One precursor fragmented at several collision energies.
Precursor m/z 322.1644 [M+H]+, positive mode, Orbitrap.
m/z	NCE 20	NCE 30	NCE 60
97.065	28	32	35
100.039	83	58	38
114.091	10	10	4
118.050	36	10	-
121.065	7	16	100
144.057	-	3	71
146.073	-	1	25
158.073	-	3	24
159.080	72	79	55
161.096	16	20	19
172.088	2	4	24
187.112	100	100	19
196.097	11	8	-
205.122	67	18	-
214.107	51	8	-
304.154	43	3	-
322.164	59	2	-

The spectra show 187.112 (C13H15O+) as the strongest signal at low energy, with 121.065 (C8H9O+) taking its place at high energy.
Question: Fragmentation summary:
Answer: 304.154 C17H22NO4+, 214.107 C10H16NO4+, 205.122 C13H17O2+, 196.097 C10H14NO3+, 187.112 C13H15O+, 172.088 C12H12O+, 161.096 C11H13O+, 159.080 C11H11O+
Question: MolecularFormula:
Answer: C17H23NO5
Question: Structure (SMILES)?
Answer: COc1ccc(C2(CNC(=O)CCC(=O)O)CCOCC2)cc1
